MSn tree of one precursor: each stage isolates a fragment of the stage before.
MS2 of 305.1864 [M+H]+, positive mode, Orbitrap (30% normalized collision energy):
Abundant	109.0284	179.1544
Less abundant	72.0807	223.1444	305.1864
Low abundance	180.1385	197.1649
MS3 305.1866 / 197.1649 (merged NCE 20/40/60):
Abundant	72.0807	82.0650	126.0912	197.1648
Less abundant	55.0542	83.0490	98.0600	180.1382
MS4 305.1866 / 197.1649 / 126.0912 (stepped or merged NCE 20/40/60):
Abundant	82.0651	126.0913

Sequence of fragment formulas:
C17H25N2O3+, minus C6H4O2 gives C11H21N2O+, minus C4H9N gives C7H12NO+
Q: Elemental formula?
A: C17H24N2O3
Q: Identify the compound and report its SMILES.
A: c1(C(=O)N2CCC(CC(=O)N3CCCC3)CC2)ccoc1C
